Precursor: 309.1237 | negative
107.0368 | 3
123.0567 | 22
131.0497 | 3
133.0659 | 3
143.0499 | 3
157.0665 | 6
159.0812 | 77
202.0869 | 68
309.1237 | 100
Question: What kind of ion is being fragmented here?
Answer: [M-H]-
Question: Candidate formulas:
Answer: C10H19F5N2O3 (-2.0 ppm), C18H18N2O3 (-2.5 ppm), C11H15FN8O2 (+2.5 ppm), C16H23O4P (-7.8 ppm), C17H23ClO3 (-8.4 ppm); 38 CHNOPSFCl formulas within 10 ppm
Question: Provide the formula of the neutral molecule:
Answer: C18H18N2O3
Question: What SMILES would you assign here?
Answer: C(NC(=O)C1CC12CCOc1ccccc12)c1ncccc1O
Question: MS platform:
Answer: Bruker timsTOF Pro 2
Question: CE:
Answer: stepped 20/40/60 eV
Question: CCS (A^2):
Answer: 183.6
